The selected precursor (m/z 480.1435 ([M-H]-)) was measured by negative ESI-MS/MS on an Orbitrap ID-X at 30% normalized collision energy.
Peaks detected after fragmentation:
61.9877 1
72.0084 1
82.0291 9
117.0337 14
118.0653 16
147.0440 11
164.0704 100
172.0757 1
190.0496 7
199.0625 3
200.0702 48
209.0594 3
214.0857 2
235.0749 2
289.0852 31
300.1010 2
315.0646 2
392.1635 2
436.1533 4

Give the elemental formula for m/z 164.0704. C9H10NO2-
Precursor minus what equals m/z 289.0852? C10H9NO3
Deduce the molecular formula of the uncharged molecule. C29H23NO6
Any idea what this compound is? EiM07-29223
Structure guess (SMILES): Cc1c(CC(=O)NC(Cc2ccccc2)C(=O)O)c(=O)oc2cc3occ(-c4ccccc4)c3cc12
